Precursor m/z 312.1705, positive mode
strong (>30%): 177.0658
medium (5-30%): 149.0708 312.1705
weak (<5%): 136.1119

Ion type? [M+H]+
Candidate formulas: C18H21N3O2 (-0.5 ppm), C15H25ClF3N (+1.5 ppm), C13H24F3N3S (-3.5 ppm), C13H21F4N3O (+3.7 ppm), C11H18FN9O (+4.5 ppm); 13 CHNOPSFCl formulas within 5 ppm
Predicted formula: C18H21N3O2
Parent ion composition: C18H22N3O2+
Compound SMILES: O=C(Cn1nc(C2CC2)ccc1=O)NCCCc1ccccc1
Instrument: Orbitrap ID-X
Which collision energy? NCE 20
